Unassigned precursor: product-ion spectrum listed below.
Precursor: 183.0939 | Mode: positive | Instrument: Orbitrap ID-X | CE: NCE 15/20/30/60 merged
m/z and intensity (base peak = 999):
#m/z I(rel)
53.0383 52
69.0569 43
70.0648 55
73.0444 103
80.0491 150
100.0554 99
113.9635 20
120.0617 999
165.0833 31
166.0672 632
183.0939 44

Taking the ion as [M+H]+, the neutral mass is 183.0939 - 1.0073 = 182.0866 Da.
Candidate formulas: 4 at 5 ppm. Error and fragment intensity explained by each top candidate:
C6H12F2N2O2 -0.3 ppm, 85%
C11H15Cl +2.2 ppm, 2%
C7H16FO2P -3.1 ppm, 6%
C8H16ClFO -4.1 ppm, 0%
With C6H12F2N2O2, the peak at m/z 120.0617 becomes C5H8F2N+; with C7H16FO2P it stays unassigned.
Going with C6H12F2N2O2 here - most fragments fit it, -0.3 ppm off, RDBE 1.
What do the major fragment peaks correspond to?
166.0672 C6H10F2NO2+, loss of ammonia (H3N)
120.0617 C5H8F2N+, loss of CH5NO2
100.0554 C5H7FN+, loss of CH6FNO2
80.0491 C5H6N+, loss of CH7F2NO2
70.0648 C4H8N+, loss of C2H5F2NO2
Assign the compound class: Amino acids, peptides, and analogues
We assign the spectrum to Eflornithine, formula C6H12F2N2O2, SMILES NCCCC(N)(C(=O)O)C(F)F.
